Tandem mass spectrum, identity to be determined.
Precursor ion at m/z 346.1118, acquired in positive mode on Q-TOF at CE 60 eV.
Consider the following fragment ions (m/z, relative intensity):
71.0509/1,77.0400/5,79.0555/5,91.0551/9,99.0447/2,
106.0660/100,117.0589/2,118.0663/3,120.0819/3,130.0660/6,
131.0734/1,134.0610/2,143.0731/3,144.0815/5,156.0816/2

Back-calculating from [M+H]+, 346.1118 - 1.0073 yields a neutral mass of 345.1045 Da.
75 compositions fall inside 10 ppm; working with C18H19NO4S (+3.0 ppm; RDBE 10).
Here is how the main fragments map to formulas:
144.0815 C10H10N+, loss of C8H10O4S
130.0660 C9H8N+, loss of C9H12O4S
106.0660 C7H8N+, loss of C11H12O4S
91.0551 C7H7+, loss of C11H13NO4S; benzyl/tropylium
79.0555 C6H7+, loss of C12H13NO4S
77.0400 C6H5+, loss of C12H15NO4S; phenyl
Record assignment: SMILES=O=C(Nc1ccccc1CS(=O)(=O)c1ccccc1)C1CCOC1; formula=C18H19NO4S
FYI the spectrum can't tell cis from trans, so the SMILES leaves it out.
